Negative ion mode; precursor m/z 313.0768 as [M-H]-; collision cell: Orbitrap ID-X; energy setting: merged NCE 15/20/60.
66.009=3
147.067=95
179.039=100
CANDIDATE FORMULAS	C15H14N4O2S (+1.0 ppm), C7H15F5N4O2S (+1.6 ppm), C14H16ClFN2O3 (+2.3 ppm), C12H15FN4O3S (-2.6 ppm); 28 CHNOPSFCl formulas within 5 ppm
FORMULA	C15H14N4O2S
GROUPS	carboxylic acid; thioether; benzene ring; pyrimidine
SMILES	Cc1cc(C)n2nc(SCc3ccccc3C(=O)O)nc2n1
